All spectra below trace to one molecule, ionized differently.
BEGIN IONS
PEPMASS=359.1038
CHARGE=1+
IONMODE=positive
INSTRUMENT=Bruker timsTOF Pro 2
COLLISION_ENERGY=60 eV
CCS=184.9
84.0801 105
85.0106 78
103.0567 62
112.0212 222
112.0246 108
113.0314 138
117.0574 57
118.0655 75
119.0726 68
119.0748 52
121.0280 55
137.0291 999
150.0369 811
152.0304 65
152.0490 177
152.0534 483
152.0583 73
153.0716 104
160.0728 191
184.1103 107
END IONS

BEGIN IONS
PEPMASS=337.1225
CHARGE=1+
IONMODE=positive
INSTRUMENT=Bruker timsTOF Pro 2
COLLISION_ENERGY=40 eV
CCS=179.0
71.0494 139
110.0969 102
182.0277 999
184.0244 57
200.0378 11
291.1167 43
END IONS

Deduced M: 336.1146 from 359.1038 as [M+Na]+, 336.1152 from 337.1225 as [M+H]+.
1. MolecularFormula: C16H20N2O4S
2. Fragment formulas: from the [M+Na]+ precursor, 160.0728 C8H11NNaO+, 150.0369 C8H8NS+, 137.0291 C7H7NS+, 112.0212 C5H6NS+, 84.0801 C5H10N+
3. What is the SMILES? O=C(O)C1C2CCCC2CN1C(=O)c1csc(C2CCCO2)n1
